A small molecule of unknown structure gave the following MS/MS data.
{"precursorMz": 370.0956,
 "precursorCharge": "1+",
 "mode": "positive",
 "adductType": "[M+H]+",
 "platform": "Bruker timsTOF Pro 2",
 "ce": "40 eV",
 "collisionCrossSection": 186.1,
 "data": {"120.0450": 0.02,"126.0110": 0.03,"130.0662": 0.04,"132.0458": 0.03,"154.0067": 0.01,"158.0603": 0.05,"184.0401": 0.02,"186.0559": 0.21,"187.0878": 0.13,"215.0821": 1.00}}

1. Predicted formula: C19H16ClN3O3
2. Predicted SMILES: CN1C(=O)c2ccccc2N2C(=O)CCC12C(=O)Nc1ccc(Cl)cc1
